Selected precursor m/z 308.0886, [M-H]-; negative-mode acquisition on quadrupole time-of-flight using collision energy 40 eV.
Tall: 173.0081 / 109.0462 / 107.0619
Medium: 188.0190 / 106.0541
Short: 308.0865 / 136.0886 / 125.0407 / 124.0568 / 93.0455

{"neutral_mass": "309.0947", "formula": "C14H16FN3O2S", "fragments": "173.0081 C7H6FO2S-, 109.0462 C7H6F-, 107.0619 C6H7N2-", "groups": "sulfonamide, benzene ring, pyrrolidine, imidazole, aryl fluoride", "smiles": "Cc1cc(S(=O)(=O)N2CCC(c3ncc[nH]3)C2)ccc1F"}
